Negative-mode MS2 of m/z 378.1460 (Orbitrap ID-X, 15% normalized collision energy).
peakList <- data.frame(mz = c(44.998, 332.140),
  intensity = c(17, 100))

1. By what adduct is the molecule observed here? [M+HCOO]-
2. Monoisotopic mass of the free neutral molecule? 333.1477
3. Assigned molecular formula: C20H19N3O2
4. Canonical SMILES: O=C(Nc1cnn(Cc2ccccc2)c1)C1CCOc2ccccc21
